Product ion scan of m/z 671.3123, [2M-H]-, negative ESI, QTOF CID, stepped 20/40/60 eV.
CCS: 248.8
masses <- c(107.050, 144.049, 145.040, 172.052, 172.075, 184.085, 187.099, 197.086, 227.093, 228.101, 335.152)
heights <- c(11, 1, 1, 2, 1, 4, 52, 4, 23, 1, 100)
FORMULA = C19H20N4O2
FRAGMENTS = 335.152 C19H19N4O2-; 227.093 C12H11N4O-; 187.099 C10H11N4-; 107.050 C7H7O-
SMILES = CCc1n[nH]c(-c2ccccc2NC(=O)COc2ccc(C)cc2)n1
NAME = N-[2-(3-ethyl-1H-1,2,4-triazol-5-yl)phenyl]-2-(4-methylphenoxy)acetamide
